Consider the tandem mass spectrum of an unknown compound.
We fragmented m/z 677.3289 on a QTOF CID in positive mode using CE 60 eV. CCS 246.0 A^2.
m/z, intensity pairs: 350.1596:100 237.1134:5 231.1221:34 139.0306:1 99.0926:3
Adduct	[2M+Na]+
Neutral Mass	327.1695
Precursor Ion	C34H42N10NaO4+
Fragments	350.1596 C17H21N5NaO2+; 231.1221 C10H16N4NaO+; 99.0926 C5H11N2+
Formula	C17H21N5O2
Rdbe	10
Groups	amide, urea, benzene ring, piperidine, pyrazole
Smiles	Cn1cc(NC(=O)C2CCCN(C(=O)Nc3ccccc3)C2)cn1
Name	N3-(1-methyl-1H-pyrazol-4-yl)-N1-phenylpiperidine-1,3-dicarboxamide
